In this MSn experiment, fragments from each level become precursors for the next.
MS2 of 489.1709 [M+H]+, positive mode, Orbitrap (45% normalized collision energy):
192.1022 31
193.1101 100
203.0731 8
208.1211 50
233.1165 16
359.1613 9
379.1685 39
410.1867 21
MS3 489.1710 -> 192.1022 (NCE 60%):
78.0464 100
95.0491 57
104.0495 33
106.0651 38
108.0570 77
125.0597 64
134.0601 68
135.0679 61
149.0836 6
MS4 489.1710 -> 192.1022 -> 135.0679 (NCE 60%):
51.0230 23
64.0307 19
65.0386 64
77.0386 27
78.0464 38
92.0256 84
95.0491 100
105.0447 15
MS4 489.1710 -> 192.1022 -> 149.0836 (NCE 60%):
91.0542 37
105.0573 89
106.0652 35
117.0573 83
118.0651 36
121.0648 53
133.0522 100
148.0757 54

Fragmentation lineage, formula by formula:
C22H26FN6O4S+ -(C11H12FN5O2S)-> C11H14NO2+ -(C3H5O)-> C8H9NO+
C22H26FN6O4S+ -(C11H12FN5O2S)-> C11H14NO2+ -(C2H3O)-> C9H11NO+
Question: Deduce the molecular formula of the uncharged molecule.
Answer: C22H25FN6O4S
Question: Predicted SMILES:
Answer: COc1cc(N2CCOCC2)ccc1Nc1ncc(F)c(Nc2ccccc2NS(C)(=O)=O)n1
